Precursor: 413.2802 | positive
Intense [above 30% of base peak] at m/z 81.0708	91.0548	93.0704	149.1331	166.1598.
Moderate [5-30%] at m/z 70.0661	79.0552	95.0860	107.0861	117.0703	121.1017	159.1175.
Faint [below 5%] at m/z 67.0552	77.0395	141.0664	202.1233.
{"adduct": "[M+H]+", "neutral_mass": "412.2726", "candidate_formulas": "C25H36N2O3 (+0.8 ppm), C25H39ClF2 (+5.1 ppm), C23H33FN6 (-5.2 ppm), C21H40N4S2 (+8.5 ppm); 48 CHNOPSFCl formulas within 10 ppm", "formula": "C25H36N2O3", "fragments": "166.1598 C11H20N+; 149.1331 C11H17+; 93.0704 C7H9+; 91.0548 C7H7+; 81.0708 C6H9+", "rdbe": "9", "smiles": "CC1CCC(O)C(C2CCCN2C(=O)C(=O)NC2CCCC(c3ccccc3)C2)C1", "instrument": "Bruker timsTOF Pro 2", "collision_energy": "40 eV", "ccs": "212.4"}
